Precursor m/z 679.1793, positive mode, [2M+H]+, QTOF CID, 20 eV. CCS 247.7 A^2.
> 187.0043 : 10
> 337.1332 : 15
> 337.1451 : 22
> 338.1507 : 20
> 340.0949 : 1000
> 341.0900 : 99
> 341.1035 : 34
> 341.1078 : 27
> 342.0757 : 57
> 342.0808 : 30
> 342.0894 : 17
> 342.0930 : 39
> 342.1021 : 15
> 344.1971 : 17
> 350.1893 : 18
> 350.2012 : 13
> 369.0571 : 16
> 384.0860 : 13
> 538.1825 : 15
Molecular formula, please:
C15H15F2N3O2S
Write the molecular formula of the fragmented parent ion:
C30H31F4N6O4S2+
